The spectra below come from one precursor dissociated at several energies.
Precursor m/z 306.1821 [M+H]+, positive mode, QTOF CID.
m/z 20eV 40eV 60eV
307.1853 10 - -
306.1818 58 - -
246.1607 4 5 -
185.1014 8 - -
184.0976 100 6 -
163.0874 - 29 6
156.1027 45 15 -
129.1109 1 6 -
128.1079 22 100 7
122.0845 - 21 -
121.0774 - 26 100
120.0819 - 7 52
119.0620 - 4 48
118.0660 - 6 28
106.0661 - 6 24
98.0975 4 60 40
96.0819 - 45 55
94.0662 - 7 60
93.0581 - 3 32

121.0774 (C7H9N2+) becomes the base peak at high energy, while 184.0976 (C9H14NO3+) holds that role at low energy.
Label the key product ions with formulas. 184.0976 C9H14NO3+; 163.0874 C9H11N2O+; 156.1027 C8H14NO2+; 128.1079 C7H14NO+; 122.0845 C7H10N2+; 121.0774 C7H9N2+; 120.0819 C8H10N+; 119.0620 C7H7N2+. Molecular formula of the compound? C16H23N3O3. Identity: 2-(3-methoxy-2-oxoazepan-1-yl)-N-[(3-methylpyridin-4-yl)methyl]acetamide. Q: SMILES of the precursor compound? COC1CCCCN(CC(=O)NCc2ccncc2C)C1=O.
